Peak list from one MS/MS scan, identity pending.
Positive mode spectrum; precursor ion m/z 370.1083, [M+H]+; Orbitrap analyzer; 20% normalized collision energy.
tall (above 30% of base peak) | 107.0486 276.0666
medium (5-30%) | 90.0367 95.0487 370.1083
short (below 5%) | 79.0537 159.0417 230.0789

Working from [M+H]+: M = 370.1083 - 1.0073 = 369.1010 Da.
Against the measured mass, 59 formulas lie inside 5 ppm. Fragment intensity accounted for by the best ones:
C18H18F3NO2S 0.0 ppm, 100%
C13H24NO7PS -0.2 ppm, 100%
C16H15N7O2S +0.6 ppm, 100%
C12H20FN3O7S +1.1 ppm, 100%
Tie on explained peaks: C18H18F3NO2S vs C16H15N7O2S. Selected C18H18F3NO2S at 0.0 ppm, RDBE 9.
What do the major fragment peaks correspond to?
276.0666 C12H13F3NOS+, loss of C6H6O
107.0486 C7H7O+, loss of C11H12F3NOS
95.0487 C6H7O+, loss of C12H12F3NOS
90.0367 C3H8NS+, loss of C15H11F3O2
79.0537 C6H7+, loss of C12H12F3NO2S
Result: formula C18H18F3NO2S, SMILES c1coc(C2CCN(C(=O)Cc3ccc(C(F)(F)F)cc3)CCS2)c1
No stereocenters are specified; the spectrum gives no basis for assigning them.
